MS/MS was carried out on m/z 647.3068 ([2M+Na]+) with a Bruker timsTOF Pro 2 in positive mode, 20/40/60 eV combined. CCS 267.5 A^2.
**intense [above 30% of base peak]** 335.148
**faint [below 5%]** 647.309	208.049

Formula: C17H20N4O2
Which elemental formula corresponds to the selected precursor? C34H40N8NaO4+
Major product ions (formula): 335.148 C17H20N4NaO2+
Canonical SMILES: O=C(c1nccc2cccnc12)N1CC(CN2CCOCC2)C1
